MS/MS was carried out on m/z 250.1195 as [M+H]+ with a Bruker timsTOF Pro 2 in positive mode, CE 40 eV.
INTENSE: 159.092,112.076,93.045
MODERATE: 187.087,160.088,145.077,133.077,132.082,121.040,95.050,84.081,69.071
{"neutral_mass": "249.1113", "precursor_ion": "C12H16N3O3+", "fragments": "159.092 C10H11N2+; 112.076 C6H10NO+; 93.045 C5H5N2+", "diagnostic_ions": "84.081 = tetrahydropyridinium (piperidine type)", "formula": "C12H15N3O3", "rdbe": "7", "groups": "carboxylic acid, lactam, aniline nitrogen, pyridine", "smiles": "CC1NC(=O)CCC1Nc1cccc(C(=O)O)n1"}
